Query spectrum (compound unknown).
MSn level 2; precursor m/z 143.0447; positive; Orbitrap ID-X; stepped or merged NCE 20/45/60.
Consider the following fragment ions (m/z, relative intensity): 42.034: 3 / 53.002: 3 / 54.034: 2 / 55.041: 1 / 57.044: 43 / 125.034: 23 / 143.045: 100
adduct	[M+H]+
formula	C5H6N2O3
rdbe	4
groups	carboxylic acid; pyrazole
smiles	[nH]1cc(C(=O)O)c(=O)n1C
name	5-hydroxy-1-methyl-1H-pyrazole-4-carboxylic acid
